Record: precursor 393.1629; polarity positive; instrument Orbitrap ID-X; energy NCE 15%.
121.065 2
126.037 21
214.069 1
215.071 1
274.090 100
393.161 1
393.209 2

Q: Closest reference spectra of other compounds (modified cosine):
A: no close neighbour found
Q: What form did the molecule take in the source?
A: [M+H]+
Q: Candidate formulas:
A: C11H25FN4O10 (+0.4 ppm), C23H24N2O2S (-0.6 ppm), C16H29F4O2PS (-1.5 ppm), C12H26F2N4O6S (+3.9 ppm), C14H23F2N6O3P (+4.8 ppm); 61 CHNOPSFCl formulas within 5 ppm
Q: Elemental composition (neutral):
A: C23H24N2O2S
Q: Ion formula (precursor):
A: C23H25N2O2S+
Q: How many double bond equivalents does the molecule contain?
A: 13
Q: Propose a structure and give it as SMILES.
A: COc1ccc(CC(=O)NCC(c2cccs2)N2CCc3ccccc32)cc1
